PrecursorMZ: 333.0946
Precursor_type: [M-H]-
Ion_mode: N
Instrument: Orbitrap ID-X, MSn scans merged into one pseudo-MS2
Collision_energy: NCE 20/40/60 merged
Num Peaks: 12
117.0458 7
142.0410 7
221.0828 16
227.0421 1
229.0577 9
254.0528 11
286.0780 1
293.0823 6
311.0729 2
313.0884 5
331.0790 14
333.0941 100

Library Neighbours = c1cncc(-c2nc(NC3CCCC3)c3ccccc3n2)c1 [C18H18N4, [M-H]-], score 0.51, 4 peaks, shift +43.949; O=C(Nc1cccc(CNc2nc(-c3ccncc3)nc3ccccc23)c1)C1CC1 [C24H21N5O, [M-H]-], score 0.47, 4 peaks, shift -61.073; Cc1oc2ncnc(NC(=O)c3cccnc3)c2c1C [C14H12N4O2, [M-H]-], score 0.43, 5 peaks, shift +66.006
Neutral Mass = 334.1030
Candidate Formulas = C15H21Cl2FN2O (+1.1 ppm), C13H19F5O2S (-2.1 ppm), C15H17F3O5 (-2.8 ppm), C19H12F2N4 (-3.4 ppm), C21H15FO3 (+4.1 ppm); 42 CHNOPSFCl formulas within 5 ppm
Formula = C19H12F2N4
Fragments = 313.0884 C19H10FN4-; 293.0823 C19H9N4-; 254.0528 C14H6F2N3-; 221.0828 C13H9N4-; 142.0410 C8H4N3-
Smiles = Fc1ccc(Nc2nc(-c3ccncc3)nc3ccccc23)cc1F
